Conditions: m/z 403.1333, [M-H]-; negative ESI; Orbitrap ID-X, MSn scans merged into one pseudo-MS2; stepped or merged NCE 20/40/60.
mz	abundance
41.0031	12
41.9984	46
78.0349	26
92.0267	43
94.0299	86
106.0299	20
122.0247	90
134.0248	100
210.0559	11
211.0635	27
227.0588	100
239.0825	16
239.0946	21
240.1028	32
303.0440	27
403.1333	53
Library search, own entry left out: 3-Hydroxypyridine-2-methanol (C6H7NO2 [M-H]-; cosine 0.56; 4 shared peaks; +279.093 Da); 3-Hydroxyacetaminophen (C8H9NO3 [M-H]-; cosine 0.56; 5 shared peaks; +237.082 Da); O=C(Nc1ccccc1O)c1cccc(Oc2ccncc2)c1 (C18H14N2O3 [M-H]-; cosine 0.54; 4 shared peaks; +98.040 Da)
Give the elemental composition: C20H24N2O5S
Formula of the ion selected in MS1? C20H23N2O5S-
Which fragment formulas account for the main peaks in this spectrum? 303.0440 C14H11N2O4S-; 240.1028 C15H14NO2-; 134.0248 C7H4NO2-; 92.0267 C6H4O-; 41.9984 CNO-
Rings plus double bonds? 10
Key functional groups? amide, sulfonamide, benzene ring
What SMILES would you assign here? c1(C(=O)Nc2ccc(S(=O)(=O)NCC3CCCO3)cc2)cccc(OCC)c1
